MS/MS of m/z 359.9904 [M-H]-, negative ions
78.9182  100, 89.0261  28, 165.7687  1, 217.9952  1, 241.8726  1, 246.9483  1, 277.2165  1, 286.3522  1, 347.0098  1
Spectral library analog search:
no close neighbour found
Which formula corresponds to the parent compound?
C13H16BrNO4S
Which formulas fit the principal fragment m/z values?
78.9182 Br-
What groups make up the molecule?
carboxylic acid, sulfonamide, benzene ring, pyrrolidine, aryl bromide
Give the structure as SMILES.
CCC1C(C(=O)O)CCN1S(=O)(=O)c1ccccc1Br
Instrument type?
Bruker timsTOF Pro 2
Which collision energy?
40 eV
CCS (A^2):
186.1
